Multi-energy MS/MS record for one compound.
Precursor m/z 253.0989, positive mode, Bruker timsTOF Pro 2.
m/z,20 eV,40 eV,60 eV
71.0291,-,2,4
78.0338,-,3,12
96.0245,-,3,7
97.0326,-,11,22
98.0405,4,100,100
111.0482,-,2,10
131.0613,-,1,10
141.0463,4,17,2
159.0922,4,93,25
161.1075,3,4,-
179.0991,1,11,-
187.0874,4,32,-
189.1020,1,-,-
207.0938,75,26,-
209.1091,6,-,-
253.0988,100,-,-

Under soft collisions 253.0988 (C12H14FN2O3+) leads; under hard collisions 98.0405 (C5H5FN+) leads.
Fragmented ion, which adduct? [M+H]+
Proposed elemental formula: C12H13FN2O3
Compound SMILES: O=C(NC1(C(=O)O)CCCC1)c1ccncc1F
What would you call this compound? 1-(3-fluoropyridine-4-amido)cyclopentane-1-carboxylic acid
